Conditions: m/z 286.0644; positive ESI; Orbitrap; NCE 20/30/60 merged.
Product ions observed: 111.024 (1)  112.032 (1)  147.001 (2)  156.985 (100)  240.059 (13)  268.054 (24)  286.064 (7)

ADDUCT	[M+H]+
NEUTRAL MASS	285.0568
PRECURSOR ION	C13H14ClFNO3+
FRAGMENTS	268.054 C13H12ClFNO2+; 240.059 C12H12ClFNO+; 156.985 C7H3ClFO+
FORMULA	C13H13ClFNO3
RDBE	7
SMILES	O=C(O)C1CCCN(C(=O)c2c(F)cccc2Cl)C1
NAME	1-(2-chloro-6-fluorobenzoyl)piperidine-3-carboxylic acid
